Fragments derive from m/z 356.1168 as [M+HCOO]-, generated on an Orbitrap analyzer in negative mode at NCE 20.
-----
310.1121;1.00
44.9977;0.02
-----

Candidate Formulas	C10H19ClF5N3 (-0.5 ppm), C15H21NO4S (-1.7 ppm), C15H19ClFN3O (-4.7 ppm), C19H13N5 (+4.8 ppm); 16 CHNOPSFCl formulas within 5 ppm
Formula	C15H21NO4S
Groups	amide, sulfone, phenol, benzene ring
Smiles	CS(=O)(=O)C1CCCN(C(=O)Cc2ccc(O)cc2)CC1
